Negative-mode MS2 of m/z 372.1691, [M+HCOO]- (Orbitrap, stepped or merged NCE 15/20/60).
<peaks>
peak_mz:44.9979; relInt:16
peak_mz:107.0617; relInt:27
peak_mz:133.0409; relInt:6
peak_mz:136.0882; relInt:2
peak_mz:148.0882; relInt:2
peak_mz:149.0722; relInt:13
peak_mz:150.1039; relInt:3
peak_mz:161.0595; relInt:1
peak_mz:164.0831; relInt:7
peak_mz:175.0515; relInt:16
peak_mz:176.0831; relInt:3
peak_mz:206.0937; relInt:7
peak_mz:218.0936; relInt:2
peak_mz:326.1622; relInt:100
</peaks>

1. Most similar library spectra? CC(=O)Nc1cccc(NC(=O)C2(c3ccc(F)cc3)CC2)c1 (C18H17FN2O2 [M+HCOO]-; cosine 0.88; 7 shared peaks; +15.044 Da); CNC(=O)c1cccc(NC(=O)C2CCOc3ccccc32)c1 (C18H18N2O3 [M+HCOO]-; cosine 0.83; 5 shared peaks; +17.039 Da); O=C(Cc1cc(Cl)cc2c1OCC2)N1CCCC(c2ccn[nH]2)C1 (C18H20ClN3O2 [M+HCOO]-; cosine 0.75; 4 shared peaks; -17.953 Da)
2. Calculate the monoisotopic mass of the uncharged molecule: 327.1695
3. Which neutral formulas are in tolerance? C14H30FNO2S2 (+2.1 ppm), C9H26ClN9S (-3.5 ppm), C17H21N5O2 (+4.2 ppm), C13H26FNO7 (+4.8 ppm); 14 CHNOPSFCl formulas within 5 ppm
4. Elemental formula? C17H21N5O2
5. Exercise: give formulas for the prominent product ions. 326.1622 C17H20N5O2-, 175.0515 C9H7N2O2-, 107.0617 C6H7N2-
6. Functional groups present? amide; tertiary amine; benzene ring; pyrazole
7. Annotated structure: CC(=O)Nc1cccc(NC(=O)CN2Cc3cn[nH]c3C(C)C2)c1
